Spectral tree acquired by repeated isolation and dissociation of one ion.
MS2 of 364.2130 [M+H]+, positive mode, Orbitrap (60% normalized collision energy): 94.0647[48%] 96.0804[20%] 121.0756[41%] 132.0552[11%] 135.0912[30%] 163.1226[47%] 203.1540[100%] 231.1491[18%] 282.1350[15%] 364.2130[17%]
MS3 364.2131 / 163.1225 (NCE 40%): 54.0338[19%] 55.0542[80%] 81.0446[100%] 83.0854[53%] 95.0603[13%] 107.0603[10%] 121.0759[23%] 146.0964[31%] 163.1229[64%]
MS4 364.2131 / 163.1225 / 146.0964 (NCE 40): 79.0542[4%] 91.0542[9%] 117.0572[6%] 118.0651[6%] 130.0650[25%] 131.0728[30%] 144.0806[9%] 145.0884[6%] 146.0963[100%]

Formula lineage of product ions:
C21H26N5O+, minus C11H11N3O gives C10H15N2+, minus H3N gives C10H12N+
Anyone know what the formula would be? C21H25N5O. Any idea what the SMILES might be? O=C(Nc1ccc2[nH]ncc2c1)C1CCn2c(cnc2C2CCCCC2)C1.
